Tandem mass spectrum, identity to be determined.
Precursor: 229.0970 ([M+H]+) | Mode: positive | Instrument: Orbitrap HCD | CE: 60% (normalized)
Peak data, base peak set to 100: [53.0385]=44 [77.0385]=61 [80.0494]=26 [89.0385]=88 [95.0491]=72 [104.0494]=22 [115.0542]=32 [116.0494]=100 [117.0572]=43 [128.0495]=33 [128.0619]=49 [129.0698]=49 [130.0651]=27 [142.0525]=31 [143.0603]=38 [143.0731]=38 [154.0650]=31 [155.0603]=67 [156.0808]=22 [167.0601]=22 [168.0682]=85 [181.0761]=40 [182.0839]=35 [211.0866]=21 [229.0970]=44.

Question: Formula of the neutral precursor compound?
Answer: C13H12N2O2
Question: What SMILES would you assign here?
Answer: O=C(O)c1cc(C2CC2)nn1-c1ccccc1
